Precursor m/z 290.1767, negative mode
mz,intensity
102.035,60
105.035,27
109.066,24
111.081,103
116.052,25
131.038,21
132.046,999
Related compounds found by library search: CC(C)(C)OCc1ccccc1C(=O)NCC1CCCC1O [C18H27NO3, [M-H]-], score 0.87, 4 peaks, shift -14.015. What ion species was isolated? [M-H]-. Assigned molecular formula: C17H25NO3. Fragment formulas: 132.046 C8H6NO-, 111.081 C7H11O-, 102.035 C7H4N-. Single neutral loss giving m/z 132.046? C9H18O2. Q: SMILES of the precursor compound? OC1CCCCC1(C)CNC(=O)c1ccccc1COC. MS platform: Bruker timsTOF Pro 2. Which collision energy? 40 eV. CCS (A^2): 173.9.
